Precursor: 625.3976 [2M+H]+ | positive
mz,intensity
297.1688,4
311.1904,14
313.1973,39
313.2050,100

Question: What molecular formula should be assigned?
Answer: C18H24N4O
Question: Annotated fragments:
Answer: 313.2050 C18H25N4O+; 297.1688 C17H21N4O+
Question: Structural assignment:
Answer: CN(C)c1ccc(C(=O)N2CCC(Cc3ncc[nH]3)CC2)cc1
Question: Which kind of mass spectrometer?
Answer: Bruker timsTOF Pro 2
Question: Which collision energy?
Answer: 20 eV
Question: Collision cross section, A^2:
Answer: 256.7
